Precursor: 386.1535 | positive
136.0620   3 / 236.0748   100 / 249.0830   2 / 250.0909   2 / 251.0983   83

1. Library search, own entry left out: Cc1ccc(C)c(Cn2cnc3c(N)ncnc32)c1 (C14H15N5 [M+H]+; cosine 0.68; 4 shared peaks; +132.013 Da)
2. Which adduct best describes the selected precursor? [M+H]+
3. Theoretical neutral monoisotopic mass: 385.1451
4. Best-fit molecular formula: C21H16FN7
5. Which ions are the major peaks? 251.0983 C16H12FN2+, 236.0748 C15H9FN2+
6. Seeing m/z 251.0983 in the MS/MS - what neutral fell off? C5H5N5
7. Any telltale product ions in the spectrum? 136.0620 = protonated adenine
8. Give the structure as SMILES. CC(Nc1ncnc2nc[nH]c12)c1cc2ccc(F)cc2nc1-c1ccccn1
9. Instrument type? Orbitrap ID-X
10. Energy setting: 60% (normalized)
